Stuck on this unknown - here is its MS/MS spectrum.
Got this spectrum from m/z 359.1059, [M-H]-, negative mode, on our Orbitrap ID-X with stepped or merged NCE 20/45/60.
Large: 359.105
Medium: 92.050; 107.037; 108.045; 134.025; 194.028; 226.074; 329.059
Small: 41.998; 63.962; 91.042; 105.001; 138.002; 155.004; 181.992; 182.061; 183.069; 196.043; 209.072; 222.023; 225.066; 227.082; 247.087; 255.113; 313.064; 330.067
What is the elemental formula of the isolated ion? C18H19N2O4S-. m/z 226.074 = C13H10N2O2-. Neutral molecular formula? C18H20N2O4S. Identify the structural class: Anilides. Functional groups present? amide; aniline nitrogen; sulfonamide; benzene ring. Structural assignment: CCOc1ccccc1NC(=O)c1ccccc1NS(=O)(=O)C1CC1.
